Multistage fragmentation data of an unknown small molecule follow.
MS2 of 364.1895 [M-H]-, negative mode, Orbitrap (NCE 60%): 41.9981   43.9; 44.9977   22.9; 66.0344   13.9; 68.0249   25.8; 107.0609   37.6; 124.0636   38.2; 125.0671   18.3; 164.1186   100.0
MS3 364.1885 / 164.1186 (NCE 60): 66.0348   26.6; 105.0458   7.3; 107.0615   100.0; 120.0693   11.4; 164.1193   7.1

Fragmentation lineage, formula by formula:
C19H22N7O-, minus C10H8N4O gives C9H14N3-
1. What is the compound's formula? C19H23N7O
2. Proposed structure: Cc1[nH]ncc1C1CCN(C(=O)Nc2cccc(-c3ncn(C)n3)c2)CC1
